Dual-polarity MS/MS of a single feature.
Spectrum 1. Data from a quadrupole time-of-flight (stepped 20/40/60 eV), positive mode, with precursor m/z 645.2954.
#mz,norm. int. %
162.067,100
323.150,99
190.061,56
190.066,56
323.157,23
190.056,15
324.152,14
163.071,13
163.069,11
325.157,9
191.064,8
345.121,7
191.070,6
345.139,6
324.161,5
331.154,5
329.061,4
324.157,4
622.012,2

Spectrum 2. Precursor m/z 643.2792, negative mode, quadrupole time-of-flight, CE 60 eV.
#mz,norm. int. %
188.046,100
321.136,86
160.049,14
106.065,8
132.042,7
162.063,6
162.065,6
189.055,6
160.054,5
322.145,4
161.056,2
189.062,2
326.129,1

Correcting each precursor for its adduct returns 322.1441 from 645.2954 as [2M+H]+, 322.1432 from 643.2792 as [2M-H]-.
Formula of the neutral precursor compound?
C18H18N4O2
Annotate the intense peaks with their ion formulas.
from the [2M+H]+ precursor, 323.150 C18H19N4O2+, 190.061 C9H8N3O2+, 162.067 C8H8N3O+
SMILES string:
C1CCc2cc(NC(=O)Cc3c(C)[nH]c4ccnn4c3=O)ccc21
